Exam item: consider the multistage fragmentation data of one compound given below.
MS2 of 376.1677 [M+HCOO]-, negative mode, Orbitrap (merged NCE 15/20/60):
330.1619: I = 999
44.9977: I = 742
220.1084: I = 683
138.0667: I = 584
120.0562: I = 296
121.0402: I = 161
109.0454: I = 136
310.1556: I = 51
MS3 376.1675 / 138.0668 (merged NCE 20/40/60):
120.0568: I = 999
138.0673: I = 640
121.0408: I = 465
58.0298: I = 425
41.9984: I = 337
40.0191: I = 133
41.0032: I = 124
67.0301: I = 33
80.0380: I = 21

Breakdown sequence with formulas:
C19H23FN3O4-, minus C13H15FO3 gives C6H8N3O-
From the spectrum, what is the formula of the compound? C18H22FN3O2
In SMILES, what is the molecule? O=C(CCc1cnc[nH]1)N1CCC(O)(Cc2ccccc2F)CC1
